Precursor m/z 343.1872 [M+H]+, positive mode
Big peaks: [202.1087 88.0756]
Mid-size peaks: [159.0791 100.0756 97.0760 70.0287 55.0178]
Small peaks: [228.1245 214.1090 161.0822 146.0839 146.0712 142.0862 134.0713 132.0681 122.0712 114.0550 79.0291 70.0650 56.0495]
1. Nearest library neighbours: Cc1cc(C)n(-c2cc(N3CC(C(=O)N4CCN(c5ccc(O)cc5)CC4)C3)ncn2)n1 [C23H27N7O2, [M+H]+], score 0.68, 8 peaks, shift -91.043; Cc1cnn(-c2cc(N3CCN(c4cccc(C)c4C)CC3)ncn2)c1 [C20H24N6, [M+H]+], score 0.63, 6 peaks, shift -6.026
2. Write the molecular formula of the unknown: C17H22N6O2
3. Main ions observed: 202.1087 C10H12N5+, 114.0550 C5H8NO2+, 100.0756 C5H10NO+, 97.0760 C5H9N2+, 88.0756 C4H10NO+, 70.0650 C4H8N+, 70.0287 C3H4NO+, 55.0178 C3H3O+
4. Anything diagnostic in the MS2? 100.0756 = methylene-morpholinium
5. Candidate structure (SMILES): Cc1cc(C)n(-c2cc(N3CC(C(=O)N4CCOCC4)C3)ncn2)n1
6. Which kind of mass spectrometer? Orbitrap ID-X
7. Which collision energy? 60% (normalized)
